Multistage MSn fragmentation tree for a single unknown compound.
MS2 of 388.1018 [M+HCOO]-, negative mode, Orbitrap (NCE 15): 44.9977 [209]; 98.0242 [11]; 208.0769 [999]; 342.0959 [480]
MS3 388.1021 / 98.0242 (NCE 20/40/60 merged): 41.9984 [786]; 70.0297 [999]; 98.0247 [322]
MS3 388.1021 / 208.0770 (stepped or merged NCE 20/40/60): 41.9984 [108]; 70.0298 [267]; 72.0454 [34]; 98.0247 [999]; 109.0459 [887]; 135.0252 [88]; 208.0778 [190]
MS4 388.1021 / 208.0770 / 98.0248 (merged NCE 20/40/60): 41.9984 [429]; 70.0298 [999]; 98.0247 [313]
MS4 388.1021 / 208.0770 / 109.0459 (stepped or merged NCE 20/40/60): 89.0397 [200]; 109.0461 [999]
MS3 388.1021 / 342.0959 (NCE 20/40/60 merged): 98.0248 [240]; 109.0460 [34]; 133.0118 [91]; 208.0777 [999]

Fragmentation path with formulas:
C20H19FNO4S-, minus C16H15FO2S gives C4H4NO2-
C20H19FNO4S-, minus CH2O2 gives C19H17FNO2S-
FORMULA: C19H18FNO2S
SMILES: c1(C(C)(O)CNC(=O)Cc2ccc(F)cc2)cc2ccccc2s1
